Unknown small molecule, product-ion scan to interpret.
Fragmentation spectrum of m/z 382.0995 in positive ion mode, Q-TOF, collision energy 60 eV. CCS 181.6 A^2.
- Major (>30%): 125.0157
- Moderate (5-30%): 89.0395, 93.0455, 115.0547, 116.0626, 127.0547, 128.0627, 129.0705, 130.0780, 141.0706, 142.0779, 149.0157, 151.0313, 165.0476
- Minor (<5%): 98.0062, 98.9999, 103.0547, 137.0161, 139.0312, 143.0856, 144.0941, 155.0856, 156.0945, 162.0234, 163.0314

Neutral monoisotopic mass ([M+H]+): 382.0995 - 1.0073 = 381.0922 Da
152 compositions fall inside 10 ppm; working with C17H20ClN3O3S (+2.2 ppm; RDBE 9).
Taking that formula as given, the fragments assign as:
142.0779 C11H10+, loss of C6H11ClN3O3S
141.0706 C11H9+, loss of C6H12ClN3O3S
130.0780 C10H10+, loss of C7H11ClN3O3S
129.0705 C10H9+, loss of C7H12ClN3O3S
128.0627 C10H8+, loss of C7H13ClN3O3S
127.0547 C10H7+, loss of C7H14ClN3O3S
125.0157 C7H6Cl+, loss of C10H15N3O3S; chlorobenzyl
115.0547 C9H7+, loss of C8H14ClN3O3S
93.0455 C5H5N2+, loss of C12H16ClNO3S
Substructures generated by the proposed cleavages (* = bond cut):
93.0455 *Nc1ncccc1*
The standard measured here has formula C17H20ClN3O3S and structure NS(=O)(=O)c1cccnc1NCC1(c2cccc(Cl)c2)CCOCC1.
